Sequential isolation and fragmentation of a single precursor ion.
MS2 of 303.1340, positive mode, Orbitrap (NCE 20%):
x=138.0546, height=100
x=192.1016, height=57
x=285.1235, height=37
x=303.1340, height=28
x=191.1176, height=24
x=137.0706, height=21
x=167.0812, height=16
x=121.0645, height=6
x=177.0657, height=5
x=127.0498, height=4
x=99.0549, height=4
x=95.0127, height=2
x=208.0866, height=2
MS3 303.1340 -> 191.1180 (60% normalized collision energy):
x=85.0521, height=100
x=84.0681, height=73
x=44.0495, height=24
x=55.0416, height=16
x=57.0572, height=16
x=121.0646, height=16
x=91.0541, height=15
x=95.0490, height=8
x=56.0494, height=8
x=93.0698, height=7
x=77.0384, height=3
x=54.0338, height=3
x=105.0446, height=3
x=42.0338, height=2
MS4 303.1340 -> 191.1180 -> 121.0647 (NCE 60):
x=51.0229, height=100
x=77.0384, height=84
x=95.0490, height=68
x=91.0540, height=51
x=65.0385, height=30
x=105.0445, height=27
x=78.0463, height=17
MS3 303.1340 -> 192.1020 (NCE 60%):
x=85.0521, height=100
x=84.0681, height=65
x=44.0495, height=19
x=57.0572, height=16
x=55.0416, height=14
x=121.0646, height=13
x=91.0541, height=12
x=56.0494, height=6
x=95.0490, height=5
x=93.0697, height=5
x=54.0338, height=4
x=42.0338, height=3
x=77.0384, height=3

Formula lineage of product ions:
C16H19N2O4+ -(C5H4O3)-> C11H15N2O+ -(C3H6N2)-> C8H9O+
C16H19N2O4+ -(C5H5NO2)-> C11H14NO2+
adduct	[M+H]+
formula	C16H18N2O4
smiles	Cc1ccc(OCC(=O)NCCNC(=O)c2ccco2)cc1
name	N-(2-{[2-(4-methylphenoxy)acetyl]amino}ethyl)-2-furamide
